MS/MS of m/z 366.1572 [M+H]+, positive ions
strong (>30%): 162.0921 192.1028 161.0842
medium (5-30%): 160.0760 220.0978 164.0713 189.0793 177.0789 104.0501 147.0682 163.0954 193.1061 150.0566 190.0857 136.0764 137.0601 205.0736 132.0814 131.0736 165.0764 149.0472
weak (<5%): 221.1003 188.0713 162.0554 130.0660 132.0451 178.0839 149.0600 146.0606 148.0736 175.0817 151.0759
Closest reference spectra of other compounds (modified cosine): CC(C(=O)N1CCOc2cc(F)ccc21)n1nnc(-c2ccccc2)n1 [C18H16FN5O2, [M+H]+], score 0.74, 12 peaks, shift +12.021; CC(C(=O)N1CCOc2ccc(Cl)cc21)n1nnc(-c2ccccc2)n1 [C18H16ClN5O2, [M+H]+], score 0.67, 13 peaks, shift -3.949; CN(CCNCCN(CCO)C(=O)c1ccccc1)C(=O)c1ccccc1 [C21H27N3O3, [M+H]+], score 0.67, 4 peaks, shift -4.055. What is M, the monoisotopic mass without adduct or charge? 365.1488. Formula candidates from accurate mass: C16H26ClF2N3S (-1.3 ppm), C19H19N5O3 (+3.1 ppm), C13H21F2N5O5 (-3.2 ppm), C18H24ClF4N (-9.4 ppm), C12H24N5O6P (+9.6 ppm); 70 CHNOPSFCl formulas within 10 ppm. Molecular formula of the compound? C19H19N5O3. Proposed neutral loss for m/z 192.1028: C8H6N4O. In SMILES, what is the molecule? COc1ccc2c(c1)N(C(=O)C(C)n1nnc(-c3ccccc3)n1)CCO2. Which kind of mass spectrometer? Bruker timsTOF Pro 2. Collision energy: 40 eV. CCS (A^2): 189.1.
